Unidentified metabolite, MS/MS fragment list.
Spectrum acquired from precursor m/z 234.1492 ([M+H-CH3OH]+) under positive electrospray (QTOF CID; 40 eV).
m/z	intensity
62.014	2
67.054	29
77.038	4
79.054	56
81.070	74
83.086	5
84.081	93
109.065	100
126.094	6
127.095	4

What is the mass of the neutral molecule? 265.1678. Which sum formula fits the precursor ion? C14H20NO2+. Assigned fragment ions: 109.065 C7H9O+; 84.081 C5H10N+; 83.086 C6H11+; 81.070 C6H9+; 79.054 C6H7+; 77.038 C6H5+; 67.054 C5H7+. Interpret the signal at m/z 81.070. C6H9+. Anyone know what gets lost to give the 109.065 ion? C7H11NO. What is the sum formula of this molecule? C15H23NO3. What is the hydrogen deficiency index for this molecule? 5. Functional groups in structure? ester, amide, methoxy. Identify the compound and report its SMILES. COC(=O)CC1(NC(=O)CC2C=CCC2)CCCC1.
